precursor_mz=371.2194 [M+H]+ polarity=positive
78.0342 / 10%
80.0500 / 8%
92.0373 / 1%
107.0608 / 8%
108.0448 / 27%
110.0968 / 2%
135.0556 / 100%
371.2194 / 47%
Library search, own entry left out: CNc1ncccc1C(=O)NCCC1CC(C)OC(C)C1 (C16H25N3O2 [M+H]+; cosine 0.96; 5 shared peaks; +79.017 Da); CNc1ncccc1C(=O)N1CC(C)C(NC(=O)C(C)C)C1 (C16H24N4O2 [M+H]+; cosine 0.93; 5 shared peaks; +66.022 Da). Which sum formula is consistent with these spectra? C19H26N6O2. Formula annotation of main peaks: 135.0556 C7H7N2O+, 108.0448 C6H6NO+, 107.0608 C6H7N2+, 80.0500 C5H6N+, 78.0342 C5H4N+. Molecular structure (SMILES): O=c1[nH]nc(C2C(C3CC3)CCN2C(=O)c2cccnc2NC)n1C(C)C. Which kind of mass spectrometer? Bruker timsTOF Pro 2. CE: 20/40/60 eV combined. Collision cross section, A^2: 191.0.
